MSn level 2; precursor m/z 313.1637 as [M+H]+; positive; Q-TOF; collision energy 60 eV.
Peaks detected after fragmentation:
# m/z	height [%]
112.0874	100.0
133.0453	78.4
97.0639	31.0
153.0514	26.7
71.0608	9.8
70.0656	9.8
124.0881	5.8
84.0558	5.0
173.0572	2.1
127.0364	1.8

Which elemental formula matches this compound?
C15H19F3N4
Compound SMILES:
CCc1nnc(CNC(C)c2ccccc2C(F)(F)F)n1C
